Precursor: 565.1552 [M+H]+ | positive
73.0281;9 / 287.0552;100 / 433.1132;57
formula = C26H28O14
fragments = 433.1132 C21H21O10+, 287.0552 C15H11O6+, 73.0281 C3H5O2+
class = Phenylpropanoids and polyketides > Flavonoids > Flavonoid glycosides
smiles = c1(-c2ccc(O)cc2)oc2cc(OC3OC(C)C(O)C(O)C3O)cc(O)c2c(=O)c1OC1OCC(O)C(O)C1O
name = Kaenpferol 3-xyloside 7-rhamnoside
instrument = Orbitrap ID-X
collision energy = merged NCE 15/20/60
